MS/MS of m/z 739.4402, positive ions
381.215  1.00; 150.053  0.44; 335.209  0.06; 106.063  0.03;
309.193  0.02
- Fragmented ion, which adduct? [2M+Na]+
- So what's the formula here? C21H30N2O3
- Give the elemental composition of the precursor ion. C42H60N4NaO6+
- Structure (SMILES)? Cc1ccc(CCC2CCN(C(=O)CN3CCCC3C(=O)O)CC2)cc1
- Which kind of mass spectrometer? Bruker timsTOF Pro 2
- Collision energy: 60 eV
- Collision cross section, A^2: 285.8
